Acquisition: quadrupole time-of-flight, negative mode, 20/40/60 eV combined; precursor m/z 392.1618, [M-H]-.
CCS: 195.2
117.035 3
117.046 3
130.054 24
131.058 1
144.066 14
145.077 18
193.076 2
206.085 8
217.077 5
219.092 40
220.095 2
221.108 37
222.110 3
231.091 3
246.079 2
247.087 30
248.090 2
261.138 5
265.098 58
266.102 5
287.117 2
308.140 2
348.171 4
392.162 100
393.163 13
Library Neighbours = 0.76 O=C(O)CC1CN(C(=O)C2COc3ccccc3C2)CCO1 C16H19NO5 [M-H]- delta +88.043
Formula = C22H23N3O4
Fragments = 247.087 C16H11N2O-, 221.108 C15H13N2-, 219.092 C15H11N2-, 145.077 C9H9N2-, 130.054 C8H6N2-
Groups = carboxylic acid, amide, benzene ring, morpholine, imidazole
Smiles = O=C(O)CC1CN(C(=O)CCc2nc3ccccc3n2-c2ccccc2)CCO1
